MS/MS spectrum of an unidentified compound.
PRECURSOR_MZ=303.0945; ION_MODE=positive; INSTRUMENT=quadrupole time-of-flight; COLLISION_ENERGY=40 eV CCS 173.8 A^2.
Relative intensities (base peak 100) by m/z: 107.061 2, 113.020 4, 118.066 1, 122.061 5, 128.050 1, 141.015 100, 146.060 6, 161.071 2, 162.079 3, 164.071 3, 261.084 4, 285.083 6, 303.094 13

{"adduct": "[M+H]+", "precursor_ion": "C16H13F2N2O2+", "fragments": "285.083 C16H11F2N2O+; 146.060 C9H8NO+; 141.015 C7H3F2O+", "neutral_losses": "H2O (water) to 285.083", "formula": "C16H12F2N2O2", "name": "2,4-difluoro-N-(2-oxo-1,2,3,4-tetrahydroquinolin-6-yl)benzamide", "smiles": "O=C1CCc2cc(NC(=O)c3ccc(F)cc3F)ccc2N1"}
